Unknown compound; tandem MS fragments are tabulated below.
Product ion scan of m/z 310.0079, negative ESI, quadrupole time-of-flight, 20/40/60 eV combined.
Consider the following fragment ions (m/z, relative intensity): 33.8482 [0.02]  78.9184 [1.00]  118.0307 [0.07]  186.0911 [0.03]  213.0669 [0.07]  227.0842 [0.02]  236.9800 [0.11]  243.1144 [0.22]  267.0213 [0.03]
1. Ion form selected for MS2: [M-H]-
2. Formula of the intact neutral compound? C13H14BrNO3
3. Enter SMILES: CC(C(=O)O)C(=O)NC1(c2ccc(Br)cc2)CC1
